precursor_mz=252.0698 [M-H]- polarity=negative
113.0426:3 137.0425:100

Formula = C12H15NO3S
Precursor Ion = C12H14NO3S-
Fragments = 137.0425 C8H9S-
Groups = carboxylic acid; amide; thiophene
Smiles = CC(NC(=O)c1csc2c1CCCC2)C(=O)O
Instrument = Orbitrap ID-X
Collision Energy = NCE 45%
